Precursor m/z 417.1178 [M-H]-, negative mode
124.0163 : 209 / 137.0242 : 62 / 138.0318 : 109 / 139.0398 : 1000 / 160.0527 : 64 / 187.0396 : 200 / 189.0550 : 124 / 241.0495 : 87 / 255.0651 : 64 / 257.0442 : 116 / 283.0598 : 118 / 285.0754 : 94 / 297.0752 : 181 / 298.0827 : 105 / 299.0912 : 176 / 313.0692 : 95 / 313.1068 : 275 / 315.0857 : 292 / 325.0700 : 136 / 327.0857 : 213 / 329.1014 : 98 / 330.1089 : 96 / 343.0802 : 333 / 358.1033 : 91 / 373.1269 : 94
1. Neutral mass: 418.1264
2. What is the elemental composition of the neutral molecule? C21H22O9
3. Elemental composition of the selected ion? C21H21O9-
4. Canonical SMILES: COc1cc(C2c3cc4c(c(O)c3CC(CO)C2C(=O)O)OCO4)cc(OC)c1O
5. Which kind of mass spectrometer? Orbitrap ID-X
6. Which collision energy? 45% (normalized)
